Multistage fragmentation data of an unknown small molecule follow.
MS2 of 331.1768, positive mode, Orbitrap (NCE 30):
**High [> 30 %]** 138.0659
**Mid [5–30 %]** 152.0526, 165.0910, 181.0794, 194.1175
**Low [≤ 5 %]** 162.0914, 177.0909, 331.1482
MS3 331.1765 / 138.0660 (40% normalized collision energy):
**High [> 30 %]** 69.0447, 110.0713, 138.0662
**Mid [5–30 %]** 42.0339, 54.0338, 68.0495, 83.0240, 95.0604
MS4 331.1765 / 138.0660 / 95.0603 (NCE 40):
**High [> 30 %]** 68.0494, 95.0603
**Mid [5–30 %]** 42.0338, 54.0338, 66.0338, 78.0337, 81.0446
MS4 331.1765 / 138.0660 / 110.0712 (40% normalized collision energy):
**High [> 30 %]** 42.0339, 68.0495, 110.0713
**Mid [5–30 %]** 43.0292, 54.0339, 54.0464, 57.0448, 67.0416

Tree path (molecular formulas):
C17H23N4O3+, minus C11H15NO2 gives C6H8N3O+, minus CHNO gives C5H7N2+
C17H23N4O3+, minus C11H15NO2 gives C6H8N3O+, minus CO gives C5H8N3+
adduct	[M+H]+
formula	C17H22N4O3
name	N-(1,3-dimethyl-1H-pyrazol-5-yl)-6,7-dimethoxy-1,2,3,4-tetrahydroisoquinoline-2-carboxamide
smiles	COc1cc2c(cc1OC)CN(C(=O)Nc1cc(C)nn1C)CC2
